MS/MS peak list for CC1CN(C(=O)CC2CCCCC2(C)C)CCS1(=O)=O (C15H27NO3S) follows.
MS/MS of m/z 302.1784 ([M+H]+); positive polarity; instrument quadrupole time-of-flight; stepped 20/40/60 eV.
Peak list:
[153.128, 100][C10H17O+] [111.117, 42][C8H15+] [69.070, 35][C5H9+] [150.059, 31][C5H12NO2S+] [125.134, 28][C9H17+] [83.086, 15][C6H11+] [302.179, 12][C15H28NO3S+]
Collision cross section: 174.4
